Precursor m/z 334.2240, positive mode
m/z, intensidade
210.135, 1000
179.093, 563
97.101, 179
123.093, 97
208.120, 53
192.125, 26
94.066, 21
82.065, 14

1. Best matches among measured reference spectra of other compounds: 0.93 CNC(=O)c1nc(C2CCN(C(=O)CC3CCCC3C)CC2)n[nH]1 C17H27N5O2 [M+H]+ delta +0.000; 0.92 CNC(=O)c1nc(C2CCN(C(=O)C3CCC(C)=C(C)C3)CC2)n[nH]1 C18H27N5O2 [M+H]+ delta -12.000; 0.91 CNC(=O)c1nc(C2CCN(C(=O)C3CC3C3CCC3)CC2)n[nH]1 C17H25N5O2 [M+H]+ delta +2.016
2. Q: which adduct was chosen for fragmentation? [M+H]+
3. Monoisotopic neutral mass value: 333.2165
4. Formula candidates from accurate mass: C17H27N5O2 (+0.7 ppm), C17H32FNO2S (+8.8 ppm), C14H31N5O2S (-9.4 ppm); 11 CHNOPSFCl formulas within 10 ppm
5. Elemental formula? C17H27N5O2
6. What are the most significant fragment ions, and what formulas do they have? 210.135 C9H16N5O+, 208.120 C9H14N5O+, 179.093 C8H11N4O+, 97.101 C7H13+
7. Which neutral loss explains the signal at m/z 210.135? C8H12O
8. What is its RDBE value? 7
9. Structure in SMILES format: CNC(=O)c1nc(C2CCN(C(=O)C3CCC(C)(C)C3)CC2)n[nH]1
10. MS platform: Bruker timsTOF Pro 2
11. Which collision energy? 40 eV
12. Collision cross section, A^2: 178.7
